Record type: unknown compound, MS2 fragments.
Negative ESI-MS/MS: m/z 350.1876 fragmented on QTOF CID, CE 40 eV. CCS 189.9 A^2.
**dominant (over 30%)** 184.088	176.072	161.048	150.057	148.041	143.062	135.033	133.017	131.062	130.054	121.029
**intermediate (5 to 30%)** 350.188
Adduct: [M-H]-. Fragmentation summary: 176.072 C10H10NO2-; 148.041 C8H6NO2-; 143.062 C9H7N2-; 131.062 C8H7N2-; 130.054 C8H6N2-. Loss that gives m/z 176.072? C11H14N2. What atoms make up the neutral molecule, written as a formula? C21H25N3O2. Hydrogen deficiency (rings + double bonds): 11. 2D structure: CCOc1ccc(CN2CCCC2c2nc3ccccc3[nH]2)cc1OC.
